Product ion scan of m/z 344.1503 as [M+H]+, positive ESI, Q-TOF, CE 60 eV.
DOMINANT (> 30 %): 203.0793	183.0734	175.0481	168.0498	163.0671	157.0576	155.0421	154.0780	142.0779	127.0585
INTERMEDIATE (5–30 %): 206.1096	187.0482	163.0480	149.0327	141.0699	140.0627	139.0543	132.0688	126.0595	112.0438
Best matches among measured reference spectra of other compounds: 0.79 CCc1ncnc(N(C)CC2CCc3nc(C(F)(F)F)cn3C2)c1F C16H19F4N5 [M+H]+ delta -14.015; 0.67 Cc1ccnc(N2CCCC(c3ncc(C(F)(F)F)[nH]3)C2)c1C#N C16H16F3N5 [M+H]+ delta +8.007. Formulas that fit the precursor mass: C15H17F4N5 (+3.0 ppm), C17H18FN5O2 (-4.2 ppm), C11H26ClN5O3S (-4.3 ppm); 49 CHNOPSFCl formulas within 10 ppm. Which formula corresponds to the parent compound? C15H17F4N5. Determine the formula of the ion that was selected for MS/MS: C15H18F4N5+. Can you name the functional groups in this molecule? piperidine; imidazole; pyrimidine; trifluoromethyl; aryl fluoride. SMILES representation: CCc1ncnc(N2CCC(c3ncc(C(F)(F)F)[nH]3)CC2)c1F.
